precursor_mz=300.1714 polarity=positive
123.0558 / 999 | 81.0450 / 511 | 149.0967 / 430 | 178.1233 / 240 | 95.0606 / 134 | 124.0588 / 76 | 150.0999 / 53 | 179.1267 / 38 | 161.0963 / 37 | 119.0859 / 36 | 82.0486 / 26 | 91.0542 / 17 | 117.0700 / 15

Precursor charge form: [M+H]+
Determine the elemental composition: C17H21N3O2
Calculated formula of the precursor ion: C17H22N3O2+
Functional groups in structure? amide, methoxy, benzene ring, imidazole
Structure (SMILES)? COc1ccc2c(c1)CCN(C(=O)CCc1ncc[nH]1)CC2
Instrument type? Bruker timsTOF Pro 2
Collision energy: 40 eV
Collision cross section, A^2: 165.2
